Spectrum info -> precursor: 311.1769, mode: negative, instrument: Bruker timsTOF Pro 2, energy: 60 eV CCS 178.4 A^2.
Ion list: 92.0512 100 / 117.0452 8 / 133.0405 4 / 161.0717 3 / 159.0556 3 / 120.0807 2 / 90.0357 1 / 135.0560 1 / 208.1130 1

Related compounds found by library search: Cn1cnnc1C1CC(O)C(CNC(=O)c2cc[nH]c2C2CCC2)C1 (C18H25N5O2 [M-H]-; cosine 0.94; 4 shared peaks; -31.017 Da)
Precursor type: [M-H]-
MolecularFormula: C19H24N2O2
Q: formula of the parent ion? C19H23N2O2-
Key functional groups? amide; alcohol; benzene ring
Give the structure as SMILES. Cc1cccc(CC(CO)NC(=O)c2cc[nH]c2C2CCC2)c1
